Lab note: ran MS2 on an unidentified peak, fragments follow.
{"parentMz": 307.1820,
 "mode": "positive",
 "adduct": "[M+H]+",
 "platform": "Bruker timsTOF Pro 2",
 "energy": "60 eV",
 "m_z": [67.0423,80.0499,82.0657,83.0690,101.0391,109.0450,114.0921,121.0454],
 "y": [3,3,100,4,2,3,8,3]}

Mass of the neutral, [M+H]+ basis: 307.1820 - 1.0073 = 306.1747 Da
18 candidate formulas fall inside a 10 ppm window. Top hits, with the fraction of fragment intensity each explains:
C17H23FN2O2 +1.2 ppm, 97%
C17H26N2OS -6.1 ppm, 97%
C13H19FN8 +10.0 ppm, 97%
NOTE: C17H23FN2O2 and C13H19FN8 tie on coverage -> reporting C17H23FN2O2 (+1.2 ppm, RDBE 7)
Working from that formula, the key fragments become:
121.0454 C8H6F+, loss of C9H18N2O2
114.0921 C6H12NO+, loss of C11H12FNO
109.0450 C7H6F+, loss of C10H18N2O2; fluorobenzyl
82.0657 C5H8N+, loss of C12H16FNO2
80.0499 C5H6N+, loss of C12H18FNO2
Identity: (2S,4S)-N-{[1-(4-fluorophenyl)cyclopropyl]methyl}-4-methoxy-1-methylpyrrolidine-2-carboxamide, C17H23FN2O2, structure COC1CC(C(=O)NCC2(c3ccc(F)cc3)CC2)N(C)C1.
